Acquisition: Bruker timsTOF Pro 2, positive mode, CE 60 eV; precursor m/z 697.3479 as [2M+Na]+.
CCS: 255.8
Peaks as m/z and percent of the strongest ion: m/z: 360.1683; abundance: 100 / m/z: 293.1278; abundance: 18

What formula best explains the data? C20H23N3O2
Predicted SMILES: Cc1ccc(C(=O)N(C)C)cc1NC1CCN(c2ccccc2)C1=O
